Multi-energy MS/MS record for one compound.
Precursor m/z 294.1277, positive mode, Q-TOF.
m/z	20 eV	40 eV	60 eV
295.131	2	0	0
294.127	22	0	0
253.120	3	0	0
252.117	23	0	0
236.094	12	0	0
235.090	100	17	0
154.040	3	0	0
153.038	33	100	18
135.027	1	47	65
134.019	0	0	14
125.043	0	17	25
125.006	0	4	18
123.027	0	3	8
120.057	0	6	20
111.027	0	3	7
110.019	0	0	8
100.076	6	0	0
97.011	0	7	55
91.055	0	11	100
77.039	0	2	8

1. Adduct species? [M+H]+
2. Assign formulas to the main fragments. 252.117 C12H18N3OS+; 235.090 C12H15N2OS+; 125.043 C7H9S+
3. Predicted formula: C14H19N3O2S
4. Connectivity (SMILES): c1cc(C(C)C)c(-c2nc(C(C)(C)NC(C)=O)no2)s1
